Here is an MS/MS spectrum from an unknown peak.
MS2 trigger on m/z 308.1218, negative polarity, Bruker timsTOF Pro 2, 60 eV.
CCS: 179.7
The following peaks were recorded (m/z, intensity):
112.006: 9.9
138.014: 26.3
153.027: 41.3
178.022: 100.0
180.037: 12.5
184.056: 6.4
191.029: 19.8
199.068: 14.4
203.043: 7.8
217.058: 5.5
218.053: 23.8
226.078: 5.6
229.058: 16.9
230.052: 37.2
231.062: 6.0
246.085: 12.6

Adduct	[M-H]-
Neutral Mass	309.1289
Formula	C15H17F2N3O2
Smiles	COC1(CNc2ncnc3cc(F)c(F)cc23)CCOCC1
